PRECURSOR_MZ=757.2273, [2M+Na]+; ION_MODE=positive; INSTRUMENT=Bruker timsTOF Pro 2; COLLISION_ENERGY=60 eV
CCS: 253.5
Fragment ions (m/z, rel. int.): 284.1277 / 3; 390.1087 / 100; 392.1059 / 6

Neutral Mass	367.1187
Formula	C18H22ClNO5
Name	4-[2-(9-chloro-3,4-dihydro-2H-1,5-benzodioxepin-7-yl)acetamido]cyclohexane-1-carboxylic acid
Smiles	O=C(Cc1cc(Cl)c2c(c1)OCCCO2)NC1CCC(C(=O)O)CC1
